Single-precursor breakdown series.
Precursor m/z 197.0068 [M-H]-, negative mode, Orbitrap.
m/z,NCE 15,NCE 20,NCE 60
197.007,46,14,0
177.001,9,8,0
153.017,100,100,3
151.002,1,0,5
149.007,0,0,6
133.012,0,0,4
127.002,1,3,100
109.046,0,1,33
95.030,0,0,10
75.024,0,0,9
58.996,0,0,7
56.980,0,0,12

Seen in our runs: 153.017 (C8H6FS-) tops the low-energy scan, 127.002 (C6H4FS-) tops the high-energy scan.
- Which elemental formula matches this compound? C9H7FO2S
- Inferred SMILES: O=C(O)C1Cc2c(F)cccc2S1
- Which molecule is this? 4-fluoro-2,3-dihydro-1-benzothiophene-2-carboxylic acid
